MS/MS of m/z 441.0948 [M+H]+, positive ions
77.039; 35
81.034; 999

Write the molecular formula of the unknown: C22H20N2O4S2. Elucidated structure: O=c1c2ccccc2nc(SCCCS(=O)(=O)c2ccccc2)n1Cc1ccco1. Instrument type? Bruker timsTOF Pro 2. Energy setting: 60 eV. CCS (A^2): 200.1.
